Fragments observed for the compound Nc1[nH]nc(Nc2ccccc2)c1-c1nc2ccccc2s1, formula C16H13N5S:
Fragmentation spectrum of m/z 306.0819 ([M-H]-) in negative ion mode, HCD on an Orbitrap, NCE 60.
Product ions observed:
```
mz:57.9751 ab:6.2
mz:92.0499 ab:100.0
mz:116.0499 ab:5.2
mz:117.0451 ab:59.1
mz:124.0219 ab:5.6
mz:134.0062 ab:35.7
mz:143.0606 ab:5.8
mz:148.0219 ab:9.5
mz:158.0060 ab:35.8
mz:173.0169 ab:13.7
mz:175.0326 ab:6.4
mz:185.0169 ab:5.8
mz:198.0121 ab:6.4
mz:214.0309 ab:5.4
mz:215.0387 ab:10.9
mz:219.0915 ab:4.5
mz:229.0415 ab:4.5
mz:251.0637 ab:11.7
mz:272.0932 ab:5.0
mz:306.0808 ab:12.7
```
